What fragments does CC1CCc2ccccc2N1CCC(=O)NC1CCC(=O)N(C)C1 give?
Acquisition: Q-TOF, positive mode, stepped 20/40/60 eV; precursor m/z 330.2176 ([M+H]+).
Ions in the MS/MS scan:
{91.054:7 | 118.065:26 | 130.065:11 | 131.073:6 | 132.080:9 | 145.089:6 | 160.113:100 | 330.219:19}
Ion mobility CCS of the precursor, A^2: 185.1
